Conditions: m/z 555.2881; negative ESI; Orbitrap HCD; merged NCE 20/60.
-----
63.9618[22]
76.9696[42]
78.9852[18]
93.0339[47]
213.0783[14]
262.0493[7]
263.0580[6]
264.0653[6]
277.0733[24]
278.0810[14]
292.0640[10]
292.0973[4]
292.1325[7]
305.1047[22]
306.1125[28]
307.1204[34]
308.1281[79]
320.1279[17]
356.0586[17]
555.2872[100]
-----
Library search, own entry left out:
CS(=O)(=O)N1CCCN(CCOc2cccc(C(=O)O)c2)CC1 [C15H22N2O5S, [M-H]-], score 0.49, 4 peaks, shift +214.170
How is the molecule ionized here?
[M-H]-
Formulas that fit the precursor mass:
C30H47F2O3PS (+0.4 ppm), C18H44Cl2F2N10O3 (+1.9 ppm), C31H44N2O5S (-3.1 ppm), C24H38F2N8O5 (+3.7 ppm), C18H40N10O10 (+4.5 ppm); 142 CHNOPSFCl formulas within 5 ppm
Candidate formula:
C31H44N2O5S
Identify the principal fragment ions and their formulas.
308.1281 C19H18NO3-, 307.1204 C19H17NO3-, 306.1125 C19H16NO3-, 305.1047 C19H15NO3-, 93.0339 C6H5O-, 78.9852 CH3O2S-, 76.9696 CHO2S-, 63.9618 O2S-
Connectivity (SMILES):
CCCCc1oc2ccc(NS(C)(=O)=O)cc2c1C(=O)c1ccc(OCCCN(CCCC)CCCC)cc1
Compound:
Dronedarone
